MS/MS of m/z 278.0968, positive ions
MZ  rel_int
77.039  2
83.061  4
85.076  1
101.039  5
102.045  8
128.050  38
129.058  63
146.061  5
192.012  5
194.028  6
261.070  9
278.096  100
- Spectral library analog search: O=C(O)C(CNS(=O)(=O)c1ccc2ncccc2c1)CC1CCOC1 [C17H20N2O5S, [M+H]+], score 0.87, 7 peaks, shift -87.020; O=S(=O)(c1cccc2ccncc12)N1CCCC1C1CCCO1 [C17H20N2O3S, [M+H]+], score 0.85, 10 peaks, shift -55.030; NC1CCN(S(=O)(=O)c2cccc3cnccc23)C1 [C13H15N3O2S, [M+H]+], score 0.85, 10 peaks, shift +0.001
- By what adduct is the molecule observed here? [M+H]+
- Calculate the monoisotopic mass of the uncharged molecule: 277.0885
- Determine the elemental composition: C13H15N3O2S
- Annotated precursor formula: C13H16N3O2S+
- Total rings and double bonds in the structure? 8
- Translate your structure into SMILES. NC1CCN(S(=O)(=O)c2cccc3ncccc23)C1
- Instrument: Bruker timsTOF Pro 2
- Which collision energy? stepped 20/40/60 eV
